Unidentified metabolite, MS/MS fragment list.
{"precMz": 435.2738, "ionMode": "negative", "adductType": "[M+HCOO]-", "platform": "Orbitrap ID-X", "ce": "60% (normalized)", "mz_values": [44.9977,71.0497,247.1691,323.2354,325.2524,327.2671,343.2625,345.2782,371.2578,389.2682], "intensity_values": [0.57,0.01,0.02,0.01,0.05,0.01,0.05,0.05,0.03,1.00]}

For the [M+HCOO]- case the neutral comes to 435.2738 - 44.9982 = 390.2756 Da.
For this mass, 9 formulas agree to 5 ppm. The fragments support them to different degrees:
C25H39FS -0.1 ppm, 98%
C18H39N4O3P -1.0 ppm, 99%
C19H39ClN4O2 -1.4 ppm, 98%
C24H38O4 -3.6 ppm, 99%
Tie-break: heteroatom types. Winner C24H38O4 (-3.6 ppm, RDBE 6); runner-up C18H39N4O3P needs more element kinds.
Peak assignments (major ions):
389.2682 C24H37O4-, loss of formic acid from the adduct (CH2O2)
345.2782 C23H37O2-, loss of C2H2O4
343.2625 C23H35O2-, loss of C2H4O4
325.2524 C23H33O-, loss of C2H6O5
44.9977 CHO2-, loss of C24H38O4
Fragment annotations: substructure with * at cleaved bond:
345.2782 *CCC(C)C1CCC2C3CCC4CC(O)CCC4(C)C3CC(=O)C12C
343.2625 *CCC(C)C1CCC2C3CCC4CC(O)CCC4(C)C3CC(=O)C12C
325.2524 *CCC(C)C1CCC2C3CCC4CC(*)CCC4(C)C3CC(=O)C12C
Identify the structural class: Bile acids, alcohols and derivatives
Here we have 12-Ketolithocholic acid, C24H38O4, whose SMILES is CC(CCC(=O)O)C1CCC2C3CCC4CC(O)CCC4(C)C3CC(=O)C12C.
Be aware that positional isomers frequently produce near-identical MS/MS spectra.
